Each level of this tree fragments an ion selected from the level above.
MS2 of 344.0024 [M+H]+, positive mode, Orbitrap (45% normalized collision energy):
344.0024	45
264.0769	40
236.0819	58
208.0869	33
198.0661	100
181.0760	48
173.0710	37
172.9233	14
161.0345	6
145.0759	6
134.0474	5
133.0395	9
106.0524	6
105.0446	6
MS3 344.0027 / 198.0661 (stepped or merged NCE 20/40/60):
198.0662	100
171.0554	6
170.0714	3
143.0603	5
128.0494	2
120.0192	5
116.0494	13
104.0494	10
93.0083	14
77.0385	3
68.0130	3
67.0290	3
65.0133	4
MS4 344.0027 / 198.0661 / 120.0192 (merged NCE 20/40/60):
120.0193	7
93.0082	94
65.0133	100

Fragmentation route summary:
C15H11BrN3O2+, minus C4H3BrO gives C11H8N3O+, minus C6H6 gives C5H2N3O+
FORMULA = C15H10BrN3O2
SMILES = O=C(Nc1cnc(-c2ccccc2)nc1)c1ccc(Br)o1
